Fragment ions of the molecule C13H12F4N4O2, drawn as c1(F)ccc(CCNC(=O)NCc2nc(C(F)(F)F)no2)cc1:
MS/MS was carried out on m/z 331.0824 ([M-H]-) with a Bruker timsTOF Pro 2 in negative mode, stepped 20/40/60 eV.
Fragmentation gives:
strong (>30%): 71.026 [C2H3N2O-] 146.017 [C4H2F2N3O-] 166.023 [C4H3F3N3O-] 192.003 [C5HF3N3O2-]
medium (5-30%): 96.021 109.045 [C7H6F-] 111.017 [C2H2F3N2-] 171.996 [C5F2N3O2-] 193.077 288.076
weak (<5%): 126.010 [C4HFN3O-] 164.049 331.082 [C13H11F4N4O2-]
